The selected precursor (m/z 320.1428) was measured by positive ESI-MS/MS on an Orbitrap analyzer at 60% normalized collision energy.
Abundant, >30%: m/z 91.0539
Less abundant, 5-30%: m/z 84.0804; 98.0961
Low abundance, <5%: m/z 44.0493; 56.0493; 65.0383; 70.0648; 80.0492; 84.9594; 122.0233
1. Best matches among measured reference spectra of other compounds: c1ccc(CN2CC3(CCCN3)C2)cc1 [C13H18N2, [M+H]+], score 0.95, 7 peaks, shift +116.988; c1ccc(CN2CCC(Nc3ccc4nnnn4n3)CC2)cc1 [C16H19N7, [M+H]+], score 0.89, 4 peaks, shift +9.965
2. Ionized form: [M+H]+
3. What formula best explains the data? C16H21N3O2S
4. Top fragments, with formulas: 98.0961 C6H12N+, 91.0539 C7H7+, 84.0804 C5H10N+, 44.0493 C2H6N+
5. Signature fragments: 91.0539 = benzyl/tropylium; 84.0804 = tetrahydropyridinium (piperidine type)
6. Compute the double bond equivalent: 8
7. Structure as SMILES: CC1CCCN(S(=O)(=O)c2cnn(Cc3ccccc3)c2)C1
